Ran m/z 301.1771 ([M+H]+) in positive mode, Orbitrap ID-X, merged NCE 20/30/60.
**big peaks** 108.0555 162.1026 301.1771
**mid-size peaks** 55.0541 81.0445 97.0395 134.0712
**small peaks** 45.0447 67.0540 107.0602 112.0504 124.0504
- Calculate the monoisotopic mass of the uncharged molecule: 300.1699
- Deduce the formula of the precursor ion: C15H21N6O+
- Major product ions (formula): 162.1026 C9H12N3+, 134.0712 C7H8N3+, 108.0555 C5H6N3+, 97.0395 C4H5N2O+, 55.0541 C4H7+
- Formula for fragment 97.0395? C4H5N2O+
- Which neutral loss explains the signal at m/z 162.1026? C6H9N3O
- Give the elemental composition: C15H20N6O
- Degrees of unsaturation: 9
- Substructures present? piperidine; pyrimidine
- Annotation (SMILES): CCOc1cc(NC2CCN(c3cnccn3)CC2)ncn1
